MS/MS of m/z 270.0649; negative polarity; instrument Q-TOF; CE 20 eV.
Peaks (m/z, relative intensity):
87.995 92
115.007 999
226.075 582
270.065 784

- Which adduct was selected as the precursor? [M-H]-
- Molecular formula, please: C11H14ClN3O3
- Formula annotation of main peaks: 226.075 C10H13ClN3O-; 115.007 C4H4ClN2-
- What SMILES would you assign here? O=C(c1c(Cl)cnn1C)N1CCCC(C(=O)O)C1
- Common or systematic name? 1-(4-chloro-1-methyl-1H-pyrazole-5-carbonyl)piperidine-3-carboxylic acid
